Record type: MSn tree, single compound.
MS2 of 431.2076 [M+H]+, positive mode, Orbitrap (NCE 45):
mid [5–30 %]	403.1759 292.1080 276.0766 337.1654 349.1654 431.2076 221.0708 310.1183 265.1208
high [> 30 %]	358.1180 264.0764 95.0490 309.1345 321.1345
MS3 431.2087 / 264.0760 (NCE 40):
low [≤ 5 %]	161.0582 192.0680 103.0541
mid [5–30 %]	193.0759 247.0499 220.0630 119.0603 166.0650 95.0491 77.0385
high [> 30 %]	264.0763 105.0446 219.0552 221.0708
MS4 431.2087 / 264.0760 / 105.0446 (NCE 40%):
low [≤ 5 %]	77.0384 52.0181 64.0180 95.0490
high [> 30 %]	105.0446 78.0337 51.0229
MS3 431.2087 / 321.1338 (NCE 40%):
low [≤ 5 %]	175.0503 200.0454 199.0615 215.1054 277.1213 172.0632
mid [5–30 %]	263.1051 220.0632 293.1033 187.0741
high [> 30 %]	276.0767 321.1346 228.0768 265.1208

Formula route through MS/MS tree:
C25H27N4O3+, minus C10H17NO gives C15H10N3O2+
C25H27N4O3+, minus C7H10O gives C18H17N4O2+
Composition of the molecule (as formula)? C25H26N4O3. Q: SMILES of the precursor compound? CCN(CC)c1nc2cc(C(=O)NCc3ccc(C)o3)ccc2c(=O)n1-c1ccccc1.
